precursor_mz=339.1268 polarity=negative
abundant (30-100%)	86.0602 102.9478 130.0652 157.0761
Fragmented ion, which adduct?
[M-H]-
Possible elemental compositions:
C12H22ClF5N2O (0.0 ppm), C20H21ClN2O (-0.5 ppm), C15H21ClF4N2 (+3.3 ppm); 29 CHNOPSFCl formulas within 5 ppm
What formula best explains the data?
C20H21ClN2O
DBE:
11
Superclass/class:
Indoles and derivatives / Indoles
Structure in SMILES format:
c1ccc2[nH]cc(C(CNC(=O)C(C)C)c3ccccc3Cl)c2c1
Compound:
N-[2-(2-chlorophenyl)-2-(1H-indol-3-yl)ethyl]-2-methylpropanamide
Instrument:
Orbitrap ID-X
Which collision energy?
60% (normalized)
